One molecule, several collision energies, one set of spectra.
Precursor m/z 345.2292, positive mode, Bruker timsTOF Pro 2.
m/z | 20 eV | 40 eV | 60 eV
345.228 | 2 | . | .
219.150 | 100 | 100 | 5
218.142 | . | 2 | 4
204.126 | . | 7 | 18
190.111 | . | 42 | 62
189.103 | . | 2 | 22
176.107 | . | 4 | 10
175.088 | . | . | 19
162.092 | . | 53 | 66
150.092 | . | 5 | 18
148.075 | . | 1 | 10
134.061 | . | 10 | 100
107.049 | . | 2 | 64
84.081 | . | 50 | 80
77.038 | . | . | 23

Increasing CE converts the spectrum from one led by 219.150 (C13H19N2O+) to one led by 134.061 (C8H8NO+).
- Adduct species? [M+H]+
- Give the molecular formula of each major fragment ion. 219.150 C13H19N2O+, 204.126 C12H16N2O+, 190.111 C11H14N2O+, 189.103 C11H13N2O+, 176.107 C11H14NO+, 175.088 C10H11N2O+, 162.092 C10H12NO+, 150.092 C9H12NO+
- Which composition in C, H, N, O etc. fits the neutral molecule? C19H28N4O2
- Proposed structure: COc1cccc(N2CCN(C(C)c3nnc(CC(C)C)o3)CC2)c1
